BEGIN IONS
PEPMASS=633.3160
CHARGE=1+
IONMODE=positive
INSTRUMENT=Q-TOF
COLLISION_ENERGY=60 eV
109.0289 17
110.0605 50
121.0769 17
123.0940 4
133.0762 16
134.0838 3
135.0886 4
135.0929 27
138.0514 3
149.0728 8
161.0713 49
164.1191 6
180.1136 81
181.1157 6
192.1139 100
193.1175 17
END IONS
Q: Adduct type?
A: [2M+H]+
Q: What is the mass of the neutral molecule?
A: 316.1535
Q: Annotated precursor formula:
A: C32H41N8O6+
Q: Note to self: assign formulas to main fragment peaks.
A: 192.1139 C10H14N3O+; 180.1136 C9H14N3O+; 110.0605 C6H8NO+
Q: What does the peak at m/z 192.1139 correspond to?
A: C10H14N3O+
Q: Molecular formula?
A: C16H20N4O3
Q: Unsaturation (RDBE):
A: 9
Q: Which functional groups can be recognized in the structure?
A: amide; lactam; furan; pyrazole
Q: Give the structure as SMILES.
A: Cc1ccoc1C(=O)NCC1CC(=O)N(C)C1c1cnn(C)c1
